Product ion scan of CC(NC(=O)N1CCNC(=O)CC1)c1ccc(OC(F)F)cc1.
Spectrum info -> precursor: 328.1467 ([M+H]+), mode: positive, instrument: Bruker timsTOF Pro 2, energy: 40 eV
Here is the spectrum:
m/e	rel_int	Ion
171.062	100	C9H9F2O+
121.066	73
99.056	27	C4H7N2O+
103.054	16	C8H7+
86.060	10	C4H8NO+
115.088	3	C5H11N2O+
98.061	3	C5H8NO+
141.064	3	C6H9N2O2+
131.049	3	C9H7O+
116.106	2
124.064	2
Collision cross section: 171.6
